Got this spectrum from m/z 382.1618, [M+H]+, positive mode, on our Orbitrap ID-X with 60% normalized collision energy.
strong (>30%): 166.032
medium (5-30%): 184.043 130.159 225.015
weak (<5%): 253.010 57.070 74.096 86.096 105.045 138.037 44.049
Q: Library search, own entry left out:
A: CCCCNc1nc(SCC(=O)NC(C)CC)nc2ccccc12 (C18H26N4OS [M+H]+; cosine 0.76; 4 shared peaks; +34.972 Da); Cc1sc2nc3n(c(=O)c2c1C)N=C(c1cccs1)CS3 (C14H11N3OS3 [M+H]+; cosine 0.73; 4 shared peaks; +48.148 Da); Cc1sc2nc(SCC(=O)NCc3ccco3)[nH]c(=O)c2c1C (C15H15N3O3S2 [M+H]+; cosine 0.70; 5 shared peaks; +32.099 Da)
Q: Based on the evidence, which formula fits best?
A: C18H27N3O2S2
Q: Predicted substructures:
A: amide, thioether, thiophene, pyrimidine
Q: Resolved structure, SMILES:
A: CCCCN(CCCC)C(=O)CSc1nc2sc(C)c(C)c2c(=O)[nH]1
